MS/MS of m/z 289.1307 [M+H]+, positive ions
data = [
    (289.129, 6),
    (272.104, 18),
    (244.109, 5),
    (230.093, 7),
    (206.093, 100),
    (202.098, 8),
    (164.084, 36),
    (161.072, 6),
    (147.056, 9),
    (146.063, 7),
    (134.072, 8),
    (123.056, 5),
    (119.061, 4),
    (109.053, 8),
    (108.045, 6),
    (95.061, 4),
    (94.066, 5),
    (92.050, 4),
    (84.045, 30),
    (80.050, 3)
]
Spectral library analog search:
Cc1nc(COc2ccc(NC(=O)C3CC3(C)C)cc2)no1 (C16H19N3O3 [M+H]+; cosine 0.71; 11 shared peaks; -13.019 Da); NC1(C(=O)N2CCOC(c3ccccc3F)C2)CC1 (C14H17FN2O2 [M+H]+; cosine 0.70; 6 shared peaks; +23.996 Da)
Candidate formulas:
C14H16N4O3 (+4.1 ppm), C14H16F4N2 (-5.3 ppm), C8H17N8O2P (+7.7 ppm), C13H20O7 (+8.7 ppm); 29 CHNOPSFCl formulas within 10 ppm
Elemental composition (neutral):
C14H16N4O3
Which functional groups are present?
amide; primary amine; benzene ring
What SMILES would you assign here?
Cc1nc(COc2ccc(NC(=O)C3(N)CC3)cc2)no1
Instrument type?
Bruker timsTOF Pro 2
CE:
stepped 20/40/60 eV
Collision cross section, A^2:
174.1
